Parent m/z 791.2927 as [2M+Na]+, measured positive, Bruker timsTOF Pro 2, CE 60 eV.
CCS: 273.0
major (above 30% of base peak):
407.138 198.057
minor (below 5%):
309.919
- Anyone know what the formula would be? C21H24N2O3S
- Translate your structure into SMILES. O=C(NC(Cc1ccccc1)C1CC1)N1CCS(=O)(=O)c2ccccc2C1
